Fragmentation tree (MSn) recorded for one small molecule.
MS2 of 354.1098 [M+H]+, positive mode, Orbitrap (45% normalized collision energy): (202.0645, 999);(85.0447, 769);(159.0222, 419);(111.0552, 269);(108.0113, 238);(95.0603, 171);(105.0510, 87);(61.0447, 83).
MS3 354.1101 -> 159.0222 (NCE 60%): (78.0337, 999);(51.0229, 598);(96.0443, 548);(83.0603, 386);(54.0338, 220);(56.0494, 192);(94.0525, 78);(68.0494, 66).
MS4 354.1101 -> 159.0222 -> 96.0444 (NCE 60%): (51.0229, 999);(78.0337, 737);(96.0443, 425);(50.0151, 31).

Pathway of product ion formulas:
C13H19F3N3O3S+ -(C8H12F3NO)-> C5H7N2O2S+ -(HNOS)-> C5H6NO+
- Predicted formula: C13H18F3N3O3S
- Structure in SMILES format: CCC(CC(F)(F)F)C(=O)Nc1ccc(S(=O)(=O)N(C)C)cn1
